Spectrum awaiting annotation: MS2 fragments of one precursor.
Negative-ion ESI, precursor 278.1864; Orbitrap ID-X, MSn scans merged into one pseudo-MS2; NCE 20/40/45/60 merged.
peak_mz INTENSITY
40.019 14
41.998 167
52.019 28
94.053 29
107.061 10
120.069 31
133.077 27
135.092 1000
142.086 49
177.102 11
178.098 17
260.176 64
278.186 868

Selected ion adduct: [M-H]-. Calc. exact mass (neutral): 279.1947. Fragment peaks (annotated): 260.176 C15H22N3O-; 142.086 C7H12NO2-; 135.092 C8H11N2-; 120.069 C7H8N2-; 41.998 CNO-. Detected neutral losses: H2O (water) to 260.176. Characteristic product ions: 41.998 = cyanate. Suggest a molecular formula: C15H25N3O2. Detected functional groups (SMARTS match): amide; alcohol; pyrazole. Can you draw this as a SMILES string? CCC(C)C(CO)NC(=O)c1n[nH]c2c1CCCCC2.
